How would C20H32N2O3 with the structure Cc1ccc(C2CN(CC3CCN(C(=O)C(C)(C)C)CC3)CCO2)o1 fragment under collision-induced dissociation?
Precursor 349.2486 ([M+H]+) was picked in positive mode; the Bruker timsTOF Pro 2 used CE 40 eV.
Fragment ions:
349.248 / 0.11 <C20H33N2O3+>
304.215 / 0.09 <C18H28N2O2+>
182.154 / 0.09 <C11H20NO+>
182.118 / 0.07 <C10H16NO2+>
180.139 / 0.17 <C11H18NO+>
169.134 / 0.14 <C9H17N2O+>
167.094 / 0.30 <C9H13NO2+>
136.076 / 0.12 <C8H10NO+>
109.065 / 0.16 <C7H9O+>
107.049 / 0.12 <C7H7O+>
98.097 / 1.00 <C6H12N+>
96.081 / 0.39 <C6H10N+>
